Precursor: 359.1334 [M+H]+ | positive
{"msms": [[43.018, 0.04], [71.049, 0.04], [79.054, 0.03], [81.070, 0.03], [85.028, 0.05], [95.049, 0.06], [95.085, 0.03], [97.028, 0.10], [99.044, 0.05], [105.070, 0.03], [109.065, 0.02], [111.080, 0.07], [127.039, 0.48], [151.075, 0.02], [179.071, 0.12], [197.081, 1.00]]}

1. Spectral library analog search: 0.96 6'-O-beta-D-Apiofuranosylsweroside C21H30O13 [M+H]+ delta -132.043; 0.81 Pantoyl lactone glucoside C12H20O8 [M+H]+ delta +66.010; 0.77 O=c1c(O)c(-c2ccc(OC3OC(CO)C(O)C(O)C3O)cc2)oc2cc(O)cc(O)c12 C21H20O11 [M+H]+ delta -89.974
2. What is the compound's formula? C16H22O9
3. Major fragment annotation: 197.081 C10H13O4+, 179.071 C10H11O3+, 127.039 C6H7O3+
4. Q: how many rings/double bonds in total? 6
5. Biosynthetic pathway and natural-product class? Terpenoids; Monoterpenoids; Secoiridoid monoterpenoids
6. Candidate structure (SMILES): C=CC1C(OC2OC(CO)C(O)C(O)C2O)OC=C2C(=O)OCCC21
7. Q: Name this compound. Sweroside
8. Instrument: Orbitrap ID-X
9. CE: NCE 15/20/60 merged
